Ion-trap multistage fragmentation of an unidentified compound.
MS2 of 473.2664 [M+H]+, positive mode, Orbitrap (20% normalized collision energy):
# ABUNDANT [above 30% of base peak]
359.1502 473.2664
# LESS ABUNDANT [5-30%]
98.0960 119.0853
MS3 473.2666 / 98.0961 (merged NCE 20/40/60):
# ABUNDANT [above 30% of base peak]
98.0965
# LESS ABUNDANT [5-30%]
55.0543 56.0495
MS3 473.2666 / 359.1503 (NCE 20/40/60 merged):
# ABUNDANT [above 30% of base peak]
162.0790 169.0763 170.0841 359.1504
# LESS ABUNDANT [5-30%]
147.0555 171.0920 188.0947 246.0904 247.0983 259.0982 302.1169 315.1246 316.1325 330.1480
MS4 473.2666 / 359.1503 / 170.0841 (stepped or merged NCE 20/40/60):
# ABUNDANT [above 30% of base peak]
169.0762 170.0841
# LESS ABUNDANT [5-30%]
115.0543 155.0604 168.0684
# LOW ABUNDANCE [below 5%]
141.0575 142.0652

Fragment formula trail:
C27H33N6O2+, minus C21H21N5O2 gives C6H12N+
C27H33N6O2+, minus C6H14N2 gives C21H19N4O2+, minus C10H9N2O2 gives C11H10N2+
1. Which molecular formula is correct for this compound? C27H32N6O2
2. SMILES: COc1cc(C(=O)N2CC(N)CCC2C)cc2nc(-c3cc4cccnc4n3CC3CC3)n(C)c12
